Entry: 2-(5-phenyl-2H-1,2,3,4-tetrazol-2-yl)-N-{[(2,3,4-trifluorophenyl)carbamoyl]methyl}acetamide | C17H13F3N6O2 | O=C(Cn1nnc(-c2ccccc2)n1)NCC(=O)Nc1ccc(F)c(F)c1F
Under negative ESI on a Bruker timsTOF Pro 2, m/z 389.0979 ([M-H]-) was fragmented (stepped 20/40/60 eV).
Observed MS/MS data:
m/z 154.011 (100)  m/z 389.098 (83)  m/z 145.052 (72)  m/z 229.023 (47)  m/z 183.038 (40)  m/z 146.022 (39)  m/z 118.066 (38)  m/z 156.027 (38)  m/z 213.028 (33)  m/z 117.046 (30)  m/z 167.019 (27)  m/z 291.075 (26)  m/z 203.043 (25)  m/z 186.017 (20)  m/z 188.083 (20)  m/z 271.068 (19)  m/z 209.016 (19)  m/z 242.069 (17)  m/z 185.047 (16)  m/z 135.057 (16)
